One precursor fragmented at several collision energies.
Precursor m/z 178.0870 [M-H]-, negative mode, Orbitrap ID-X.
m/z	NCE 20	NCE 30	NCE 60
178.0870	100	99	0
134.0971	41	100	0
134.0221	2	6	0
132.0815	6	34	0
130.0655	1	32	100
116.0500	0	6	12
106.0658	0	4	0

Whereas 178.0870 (C10H12NO2-) is the most intense fragment under gentle conditions, 130.0655 (C9H8N-) prevails under harsh ones.
- What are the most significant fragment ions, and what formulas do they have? 134.0971 C9H12N-, 132.0815 C9H10N-, 130.0655 C9H8N-, 116.0500 C8H6N-
- What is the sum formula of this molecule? C10H13NO2
- Predicted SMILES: Cc1cccc(C)c1NCC(=O)O
